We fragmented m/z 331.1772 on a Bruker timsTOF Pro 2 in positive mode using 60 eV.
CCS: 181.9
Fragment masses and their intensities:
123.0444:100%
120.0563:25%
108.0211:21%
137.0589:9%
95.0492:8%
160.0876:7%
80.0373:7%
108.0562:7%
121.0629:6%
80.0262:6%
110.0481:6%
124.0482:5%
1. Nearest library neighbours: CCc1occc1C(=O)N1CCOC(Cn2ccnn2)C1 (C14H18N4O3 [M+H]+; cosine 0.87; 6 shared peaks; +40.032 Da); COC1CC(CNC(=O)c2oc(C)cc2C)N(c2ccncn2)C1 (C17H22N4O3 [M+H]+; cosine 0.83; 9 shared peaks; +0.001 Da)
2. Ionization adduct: [M+H]+
3. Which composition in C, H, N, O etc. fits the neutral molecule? C17H22N4O3
4. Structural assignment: CCc1occc1C(=O)NCC1CC(OC)CN1c1ccncn1
